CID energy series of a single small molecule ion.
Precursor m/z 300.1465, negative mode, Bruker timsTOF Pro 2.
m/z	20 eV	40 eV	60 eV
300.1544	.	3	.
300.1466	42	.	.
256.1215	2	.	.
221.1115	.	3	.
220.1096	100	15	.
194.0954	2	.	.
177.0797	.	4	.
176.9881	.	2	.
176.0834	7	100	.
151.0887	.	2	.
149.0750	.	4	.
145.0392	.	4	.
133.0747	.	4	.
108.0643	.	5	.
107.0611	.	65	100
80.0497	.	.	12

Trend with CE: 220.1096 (C11H14N3O2-) dominant early, 107.0611 (C6H7N2-) dominant late.
adduct: [M-H]-
fragments: 220.1096 C11H14N3O2-; 176.0834 C9H10N3O-; 107.0611 C6H7N2-; 80.0497 C5H6N-
formula: C15H19N5O2
smiles: CC1Cc2c(C(=O)N3CCn4cncc4C3)n[nH]c2C(C)O1
